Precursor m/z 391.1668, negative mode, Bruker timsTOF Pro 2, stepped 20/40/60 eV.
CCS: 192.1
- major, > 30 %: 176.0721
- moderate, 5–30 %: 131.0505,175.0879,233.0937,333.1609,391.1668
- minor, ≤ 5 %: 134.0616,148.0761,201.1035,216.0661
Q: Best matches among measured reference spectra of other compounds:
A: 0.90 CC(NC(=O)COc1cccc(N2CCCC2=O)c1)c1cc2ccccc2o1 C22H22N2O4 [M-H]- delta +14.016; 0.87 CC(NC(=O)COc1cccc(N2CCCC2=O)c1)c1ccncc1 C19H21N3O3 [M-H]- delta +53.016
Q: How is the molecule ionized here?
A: [M-H]-
Q: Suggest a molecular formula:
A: C23H24N2O4
Q: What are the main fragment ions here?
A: 333.1609 C21H21N2O2-, 233.0937 C12H13N2O3-, 176.0721 C10H10NO2-, 175.0879 C10H11N2O-, 131.0505 C9H7O-
Q: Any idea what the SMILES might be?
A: Cc1c(C(C)NC(=O)COc2cccc(N3CCCC3=O)c2)oc2ccccc12
